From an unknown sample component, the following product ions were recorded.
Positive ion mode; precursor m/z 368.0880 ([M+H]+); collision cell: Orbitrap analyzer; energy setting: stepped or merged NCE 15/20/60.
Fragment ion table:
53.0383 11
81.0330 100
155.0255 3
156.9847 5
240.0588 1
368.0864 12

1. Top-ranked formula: C18H19ClFNO2S
2. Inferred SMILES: O=C(c1c(F)cccc1Cl)N1CCC(CSCc2ccco2)CC1
